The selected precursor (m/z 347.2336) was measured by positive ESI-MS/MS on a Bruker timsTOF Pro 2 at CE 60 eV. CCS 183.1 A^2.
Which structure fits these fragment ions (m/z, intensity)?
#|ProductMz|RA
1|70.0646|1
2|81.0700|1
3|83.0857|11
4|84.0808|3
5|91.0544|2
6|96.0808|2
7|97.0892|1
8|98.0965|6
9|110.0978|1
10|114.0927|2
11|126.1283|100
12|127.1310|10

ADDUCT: [M+H]+
NEUTRAL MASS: 346.2256
FRAGMENTS: 126.1283 C8H16N+; 98.0965 C6H12N+; 84.0808 C5H10N+; 83.0857 C6H11+
DIAGNOSTIC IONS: 84.0808 = tetrahydropyridinium (piperidine type)
FORMULA: C20H30N2O3
SMILES: CC1CCCCN1CCOc1ccccc1C(=O)NCC1CCOC1
NAME: 2-[2-(2-methylpiperidin-1-yl)ethoxy]-N-[(oxolan-3-yl)methyl]benzamide
